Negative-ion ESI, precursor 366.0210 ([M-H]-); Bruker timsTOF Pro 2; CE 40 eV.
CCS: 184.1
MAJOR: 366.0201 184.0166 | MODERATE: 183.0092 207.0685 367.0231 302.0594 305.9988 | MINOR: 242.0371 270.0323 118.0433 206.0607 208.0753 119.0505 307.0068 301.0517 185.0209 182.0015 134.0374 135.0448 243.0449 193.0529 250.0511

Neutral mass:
367.0281
Write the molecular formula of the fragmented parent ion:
C16H13ClNO5S-
Assign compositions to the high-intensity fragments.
305.9988 C14H9ClNO3S-, 184.0166 C8H7ClNO2-
Which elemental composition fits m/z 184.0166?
C8H7ClNO2-
Neutral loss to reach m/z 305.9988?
C2H4O2
Formula:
C16H14ClNO5S
Calc. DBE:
10
What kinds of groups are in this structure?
ester, methoxy, aniline nitrogen, sulfonamide, benzene ring, aryl chloride
Q: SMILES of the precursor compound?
COC(=O)c1cc(NS(=O)(=O)c2ccc3c(c2)CCO3)ccc1Cl
